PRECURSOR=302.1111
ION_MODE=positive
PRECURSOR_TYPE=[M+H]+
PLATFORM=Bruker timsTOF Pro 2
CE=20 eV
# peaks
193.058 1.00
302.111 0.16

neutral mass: 301.1027
candidate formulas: C8H20FN5O2S2 (-1.4 ppm), C16H13F2N3O (+3.8 ppm), C9H21FN3O3PS (+4.3 ppm), C11H22ClFNO3P (+9.4 ppm); 39 CHNOPSFCl formulas within 10 ppm
formula: C16H13F2N3O
fragments: 193.058 C10H7F2N2+
smiles: Cc1ccn(Cc2ccn(-c3ccc(F)cc3F)n2)c(=O)c1
